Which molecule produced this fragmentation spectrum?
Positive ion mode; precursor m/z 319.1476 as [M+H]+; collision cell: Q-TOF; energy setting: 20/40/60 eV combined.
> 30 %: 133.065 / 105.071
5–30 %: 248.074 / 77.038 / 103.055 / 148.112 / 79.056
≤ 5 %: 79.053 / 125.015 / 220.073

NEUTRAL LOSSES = C4H9N (pyrrolidine) to 248.074
FORMULA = C17H22N2O2S
SMILES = S1CC(C(=O)N2CCCC2)N(C(=O)c2ccc(C)c(C)c2)C1
